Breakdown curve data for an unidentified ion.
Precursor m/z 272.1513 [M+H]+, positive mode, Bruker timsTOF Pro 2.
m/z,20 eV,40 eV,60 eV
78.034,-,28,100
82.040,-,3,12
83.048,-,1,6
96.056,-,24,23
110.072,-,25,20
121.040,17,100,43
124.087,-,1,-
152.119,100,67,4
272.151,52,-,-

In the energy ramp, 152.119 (C8H14N3+) starts as the base peak and 78.034 (C5H4N+) ends as it.
Major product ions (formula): 152.119 C8H14N3+, 121.040 C6H5N2O+, 110.072 C5H8N3+, 96.056 C4H6N3+, 82.040 C3H4N3+, 78.034 C5H4N+. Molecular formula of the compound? C14H17N5O. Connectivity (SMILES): c1(NC(=O)c2nnc3n2CC(C)(C)CC3)ccccn1.
